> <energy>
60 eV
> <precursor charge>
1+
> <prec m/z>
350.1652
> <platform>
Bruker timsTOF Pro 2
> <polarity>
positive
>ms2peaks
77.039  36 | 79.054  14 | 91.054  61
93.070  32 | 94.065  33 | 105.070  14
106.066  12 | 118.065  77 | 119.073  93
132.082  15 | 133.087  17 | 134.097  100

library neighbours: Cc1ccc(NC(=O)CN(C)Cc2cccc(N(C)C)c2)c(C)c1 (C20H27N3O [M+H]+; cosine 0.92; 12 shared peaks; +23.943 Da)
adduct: [M+H]+
neutral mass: 349.1572
formula: C16H23N5O2S
fragments: 134.097 C9H12N+; 133.087 C9H11N+; 132.082 C9H10N+; 119.073 C8H9N+; 118.065 C8H8N+; 93.070 C7H9+; 91.054 C7H7+; 77.039 C6H5+
diagnostic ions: 77.039 = phenyl
smiles: Cc1ccc(S(=O)(=O)N2CCC(n3cncn3)CC2)cc1N(C)C
